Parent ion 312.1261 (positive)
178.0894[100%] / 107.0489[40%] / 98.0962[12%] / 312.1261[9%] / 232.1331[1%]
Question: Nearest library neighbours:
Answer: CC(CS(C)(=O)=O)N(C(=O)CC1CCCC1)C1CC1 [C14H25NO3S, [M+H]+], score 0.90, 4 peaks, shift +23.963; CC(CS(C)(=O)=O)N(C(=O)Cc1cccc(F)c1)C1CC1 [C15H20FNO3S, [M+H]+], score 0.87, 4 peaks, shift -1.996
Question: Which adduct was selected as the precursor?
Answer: [M+H]+
Question: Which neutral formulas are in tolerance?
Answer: C8H16ClF2N9 (+1.0 ppm), C15H21NO4S (-1.0 ppm), C8H18FN7O3S (+4.0 ppm); 17 CHNOPSFCl formulas within 5 ppm
Question: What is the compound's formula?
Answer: C15H21NO4S
Question: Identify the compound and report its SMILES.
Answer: CS(=O)(=O)C1CCCN(C(=O)Cc2ccc(O)cc2)CC1
Question: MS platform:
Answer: Orbitrap ID-X
Question: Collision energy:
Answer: NCE 30
